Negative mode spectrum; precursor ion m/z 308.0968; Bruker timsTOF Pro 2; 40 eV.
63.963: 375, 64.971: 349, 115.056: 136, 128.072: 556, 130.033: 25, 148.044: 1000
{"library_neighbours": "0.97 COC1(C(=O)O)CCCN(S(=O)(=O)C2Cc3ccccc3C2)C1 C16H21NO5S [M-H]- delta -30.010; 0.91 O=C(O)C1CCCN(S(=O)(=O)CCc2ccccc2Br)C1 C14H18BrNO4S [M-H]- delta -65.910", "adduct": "[M-H]-", "formula": "C15H19NO4S", "precursor_ion": "C15H18NO4S-", "fragments": "148.044 C5H10NO2S-; 128.072 C6H10NO2-; 115.056 C9H7-; 64.971 HO2S-; 63.963 O2S-", "rdbe": "7", "smiles": "O=C(O)C1CCCN(S(=O)(=O)C2Cc3ccccc3C2)C1"}
